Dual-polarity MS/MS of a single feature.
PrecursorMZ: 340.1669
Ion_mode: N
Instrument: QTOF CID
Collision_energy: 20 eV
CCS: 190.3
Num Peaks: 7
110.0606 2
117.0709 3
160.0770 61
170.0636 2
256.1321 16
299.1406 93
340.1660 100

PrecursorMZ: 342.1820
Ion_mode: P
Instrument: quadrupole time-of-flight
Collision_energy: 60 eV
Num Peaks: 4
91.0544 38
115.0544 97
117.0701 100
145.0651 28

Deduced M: 341.1742 from 340.1669 as [M-H]-, 341.1747 from 342.1820 as [M+H]+.
- Formula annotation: C19H23N3O3
- Give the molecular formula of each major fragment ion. from the [M-H]- precursor, 299.1406 C17H19N2O3-, 256.1321 C16H18NO2-, 160.0770 C10H10NO-
- Compound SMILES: Cc1noc(C(NC(=O)c2cccc3c2CCC3)C2CCOCC2)n1
